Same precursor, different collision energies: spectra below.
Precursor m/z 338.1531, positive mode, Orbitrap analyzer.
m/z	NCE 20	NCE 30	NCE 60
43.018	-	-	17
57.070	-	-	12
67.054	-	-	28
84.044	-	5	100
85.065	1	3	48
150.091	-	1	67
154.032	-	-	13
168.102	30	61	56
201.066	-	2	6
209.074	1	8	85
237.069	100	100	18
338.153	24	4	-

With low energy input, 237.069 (C11H13N2O2S+) is the prominent product ion; with high energy input, 84.044 (C4H6NO+) is.
Question: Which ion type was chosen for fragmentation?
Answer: [M+H]+
Question: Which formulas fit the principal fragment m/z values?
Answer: 237.069 C11H13N2O2S+, 209.074 C10H13N2OS+, 168.102 C9H14NO2+, 154.032 C7H8NOS+, 150.091 C9H12NO+, 85.065 C5H9O+, 84.044 C4H6NO+, 67.054 C5H7+
Question: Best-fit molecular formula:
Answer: C16H23N3O3S
Question: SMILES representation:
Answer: CC(C)c1cc(=O)n2c(n1)SCC2CC(=O)NCC1CCCO1
